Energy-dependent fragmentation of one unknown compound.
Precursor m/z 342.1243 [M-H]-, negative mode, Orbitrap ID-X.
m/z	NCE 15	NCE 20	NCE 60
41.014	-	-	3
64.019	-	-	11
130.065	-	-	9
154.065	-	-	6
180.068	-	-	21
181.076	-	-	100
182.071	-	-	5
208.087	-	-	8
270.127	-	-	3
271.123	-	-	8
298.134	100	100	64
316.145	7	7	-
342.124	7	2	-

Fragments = 298.134 C20H16N3-
Formula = C21H17N3O2
Smiles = Cc1ccc(-c2cc(C(=O)O)c3c(-c4ccc(C)cc4)[nH]nc3n2)cc1
